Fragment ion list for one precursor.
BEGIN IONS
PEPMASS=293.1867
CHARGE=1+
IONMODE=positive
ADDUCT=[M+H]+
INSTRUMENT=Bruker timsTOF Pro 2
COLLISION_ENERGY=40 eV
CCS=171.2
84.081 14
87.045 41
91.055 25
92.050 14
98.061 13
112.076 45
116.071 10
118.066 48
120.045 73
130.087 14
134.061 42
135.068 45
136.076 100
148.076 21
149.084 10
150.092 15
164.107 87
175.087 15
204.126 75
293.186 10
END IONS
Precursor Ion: C16H25N2O3+
Formula: C16H24N2O3
Smiles: CCOc1ccccc1N1CCN(CCCC(=O)O)CC1
